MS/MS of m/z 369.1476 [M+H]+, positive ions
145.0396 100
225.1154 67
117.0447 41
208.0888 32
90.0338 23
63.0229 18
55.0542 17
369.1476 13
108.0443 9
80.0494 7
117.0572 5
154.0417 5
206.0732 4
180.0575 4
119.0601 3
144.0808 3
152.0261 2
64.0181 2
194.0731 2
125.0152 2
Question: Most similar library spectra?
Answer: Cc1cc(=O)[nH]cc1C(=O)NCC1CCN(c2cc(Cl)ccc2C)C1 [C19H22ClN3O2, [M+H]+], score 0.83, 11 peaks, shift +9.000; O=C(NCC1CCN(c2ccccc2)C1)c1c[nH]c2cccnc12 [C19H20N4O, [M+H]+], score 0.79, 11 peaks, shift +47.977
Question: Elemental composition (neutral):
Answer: C20H21ClN4O
Question: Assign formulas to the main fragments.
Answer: 225.1154 C12H18ClN2+; 208.0888 C12H15ClN+; 145.0396 C8H5N2O+; 117.0447 C7H5N2+; 108.0443 C6H6NO+; 90.0338 C6H4N+; 63.0229 C5H3+; 55.0542 C4H7+
Question: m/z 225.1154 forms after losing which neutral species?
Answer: C8H4N2O
Question: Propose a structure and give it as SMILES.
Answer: Cc1ccc(Cl)cc1N1CCC(CNC(=O)c2c[nH]c3ncccc23)C1
Question: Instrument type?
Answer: Orbitrap ID-X, MSn scans merged into one pseudo-MS2
Question: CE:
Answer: merged NCE 20/30/40/60
